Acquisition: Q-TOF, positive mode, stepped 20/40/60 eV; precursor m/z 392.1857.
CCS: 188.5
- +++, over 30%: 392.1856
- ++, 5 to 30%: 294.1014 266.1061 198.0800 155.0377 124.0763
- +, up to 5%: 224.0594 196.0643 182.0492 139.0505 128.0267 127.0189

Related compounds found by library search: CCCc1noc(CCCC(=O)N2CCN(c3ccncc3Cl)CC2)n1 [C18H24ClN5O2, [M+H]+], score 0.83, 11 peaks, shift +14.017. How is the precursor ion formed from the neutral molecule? [M+H]+. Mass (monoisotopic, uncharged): 391.1775. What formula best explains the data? C19H26ClN5O2. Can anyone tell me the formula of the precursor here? C19H27ClN5O2+. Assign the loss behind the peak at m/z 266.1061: C6H10N2O. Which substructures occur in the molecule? amide; pyridine; piperazine; aryl chloride. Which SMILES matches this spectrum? CC(C)(C)c1noc(CCCC(=O)N2CCN(c3ccncc3Cl)CC2)n1.
